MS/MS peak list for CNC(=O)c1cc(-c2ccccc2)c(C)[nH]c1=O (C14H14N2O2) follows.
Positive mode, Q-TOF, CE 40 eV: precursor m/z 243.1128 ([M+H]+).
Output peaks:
115.055:15 116.050:2 127.055:8 128.063:21 129.071:100 141.070:3 156.081:18[C11H10N+] 157.065:12 166.066:8[C12H8N+] 167.073:3[C12H9N+] 169.053:8[C11H7NO+] 170.097:2[C12H12N+] 182.083:2[C12H10N2+] 184.076:10[C12H10NO+] 198.092:3 212.072:55[C13H10NO2+]
Ion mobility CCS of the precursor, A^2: 156.0
